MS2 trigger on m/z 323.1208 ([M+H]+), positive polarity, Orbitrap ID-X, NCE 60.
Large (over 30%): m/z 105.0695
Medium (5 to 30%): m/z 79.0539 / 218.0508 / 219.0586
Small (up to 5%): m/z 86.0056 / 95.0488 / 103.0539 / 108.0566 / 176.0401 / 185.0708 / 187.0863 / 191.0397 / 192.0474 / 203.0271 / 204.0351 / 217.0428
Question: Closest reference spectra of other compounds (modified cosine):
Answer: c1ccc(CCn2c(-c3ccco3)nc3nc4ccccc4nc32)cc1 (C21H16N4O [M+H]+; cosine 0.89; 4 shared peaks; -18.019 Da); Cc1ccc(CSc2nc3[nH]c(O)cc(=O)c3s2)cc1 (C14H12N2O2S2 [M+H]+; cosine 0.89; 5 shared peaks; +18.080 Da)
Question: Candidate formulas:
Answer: C19H18N2OS (-1.4 ppm), C7H18F3N6O3P (+1.6 ppm), C11H20ClFN6S (-2.3 ppm), C12H20F5O2P (+4.4 ppm); 28 CHNOPSFCl formulas within 5 ppm
Question: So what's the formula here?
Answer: C19H18N2OS
Question: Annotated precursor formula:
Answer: C19H19N2OS+
Question: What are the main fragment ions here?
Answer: 219.0586 C11H11N2OS+; 218.0508 C11H10N2OS+; 105.0695 C8H9+; 103.0539 C8H7+; 79.0539 C6H7+
Question: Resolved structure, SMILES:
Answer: COc1ccc(-c2ccc(SCc3ccccc3C)nn2)cc1
